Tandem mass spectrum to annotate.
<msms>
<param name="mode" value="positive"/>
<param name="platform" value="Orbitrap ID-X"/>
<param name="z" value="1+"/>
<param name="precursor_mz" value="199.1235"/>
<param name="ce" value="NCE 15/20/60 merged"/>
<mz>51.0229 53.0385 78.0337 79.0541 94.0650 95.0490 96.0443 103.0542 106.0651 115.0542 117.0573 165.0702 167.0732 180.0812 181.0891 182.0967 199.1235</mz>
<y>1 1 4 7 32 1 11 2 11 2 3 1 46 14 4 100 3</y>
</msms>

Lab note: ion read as [M+H]+, so M = 199.1235 - 1.0073 = 198.1162 Da.
Within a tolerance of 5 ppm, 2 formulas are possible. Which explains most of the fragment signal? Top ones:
C13H14N2 +2.7 ppm, 89%
C10H15FN2O -3.1 ppm, 29%
The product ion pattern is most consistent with C13H14N2 (mass error +2.7 ppm, RDBE 8).
MS2 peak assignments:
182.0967 C13H12N+, loss of ammonia (H3N)
181.0891 C13H11N+, loss of H4N
106.0651 C7H8N+, loss of C6H7N
94.0650 C6H8N+, loss of C7H7N
79.0541 C6H7+, loss of C7H8N2
78.0337 C5H4N+, loss of C8H11N
The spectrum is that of Lanicemine, C13H14N2, SMILES NC(Cc1ccccn1)c1ccccc1.
